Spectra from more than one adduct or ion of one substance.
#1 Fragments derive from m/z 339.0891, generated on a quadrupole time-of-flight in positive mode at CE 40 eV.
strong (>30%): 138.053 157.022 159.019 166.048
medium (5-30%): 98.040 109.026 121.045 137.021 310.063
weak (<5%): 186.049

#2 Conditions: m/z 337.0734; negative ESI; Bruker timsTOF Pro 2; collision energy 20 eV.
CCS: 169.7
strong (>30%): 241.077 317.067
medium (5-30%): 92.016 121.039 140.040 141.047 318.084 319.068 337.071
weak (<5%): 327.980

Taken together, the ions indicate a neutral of 338.0818 from 339.0891 as [M+H]+; 338.0807 from 337.0734 as [M-H]-.
Based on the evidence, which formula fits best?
C14H15ClF4N2O
Major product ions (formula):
from the [M+H]+ precursor, 310.063 C13H13ClF4NO+, 166.048 C6H7F3NO+, 157.022 C8H7ClF+, 138.053 C5H7F3N+, 137.021 C5H4F3O+
SMILES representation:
C(F)(F)(F)C1CNCC1C(=O)NCCc1ccc(F)cc1Cl
